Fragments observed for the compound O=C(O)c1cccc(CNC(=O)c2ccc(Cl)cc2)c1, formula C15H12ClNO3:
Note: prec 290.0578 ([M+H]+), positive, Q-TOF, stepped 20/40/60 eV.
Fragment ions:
290.0582	46	C15H13ClNO3+
272.0479	999	C15H11ClNO2+
138.9949	414	C7H4ClO+
135.0445	825	C8H7O2+
111.0000	156	C6H4Cl+
107.0495	106	C7H7O+
91.0546	45	C7H7+
89.0391	67	C7H5+
79.0548	78	C6H7+
77.0392	212	C6H5+
